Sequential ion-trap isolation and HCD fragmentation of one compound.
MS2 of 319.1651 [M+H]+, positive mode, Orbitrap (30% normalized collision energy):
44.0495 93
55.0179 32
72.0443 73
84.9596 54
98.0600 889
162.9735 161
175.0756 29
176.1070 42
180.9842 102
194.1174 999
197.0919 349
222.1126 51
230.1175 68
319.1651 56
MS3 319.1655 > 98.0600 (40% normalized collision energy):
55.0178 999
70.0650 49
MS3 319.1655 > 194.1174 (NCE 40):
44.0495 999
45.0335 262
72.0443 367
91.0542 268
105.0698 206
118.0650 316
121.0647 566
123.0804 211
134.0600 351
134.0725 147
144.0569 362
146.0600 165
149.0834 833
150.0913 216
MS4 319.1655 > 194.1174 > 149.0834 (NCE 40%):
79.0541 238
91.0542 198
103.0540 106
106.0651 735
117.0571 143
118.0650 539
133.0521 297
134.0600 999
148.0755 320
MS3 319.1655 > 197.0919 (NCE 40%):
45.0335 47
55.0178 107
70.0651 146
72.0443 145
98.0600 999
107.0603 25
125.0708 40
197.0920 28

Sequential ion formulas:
C17H23N2O4+ -(C12H15NO3)-> C5H8NO+
C17H23N2O4+ -(C6H7NO2)-> C11H16NO2+ -(C2H5O)-> C9H11NO+
C17H23N2O4+ -(C8H10O)-> C9H13N2O3+
1. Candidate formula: C17H22N2O4
2. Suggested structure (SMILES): COc1cccc(C2CN(C(=O)C3CCCC(=O)N3)CCO2)c1
